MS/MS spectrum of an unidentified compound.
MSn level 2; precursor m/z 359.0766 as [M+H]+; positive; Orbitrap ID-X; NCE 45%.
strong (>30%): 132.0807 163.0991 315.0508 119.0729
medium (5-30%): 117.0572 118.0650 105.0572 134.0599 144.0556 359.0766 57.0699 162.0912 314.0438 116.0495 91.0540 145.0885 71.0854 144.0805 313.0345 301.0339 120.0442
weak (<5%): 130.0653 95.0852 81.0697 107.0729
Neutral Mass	358.0696
Precursor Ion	C16H15ClF3N2O2+
Fragments	315.0508 C14H11ClF3N2O+, 163.0991 C10H13NO+, 132.0807 C9H10N+, 119.0729 C8H9N+, 117.0572 C8H7N+
Formula	C16H14ClF3N2O2
Rdbe	9
Groups	aniline nitrogen, benzene ring, pyridine, morpholine, trifluoromethyl, aryl chloride
Smiles	FC(F)(F)c1cnc(Oc2ccc(N3CCOCC3)cc2)c(Cl)c1
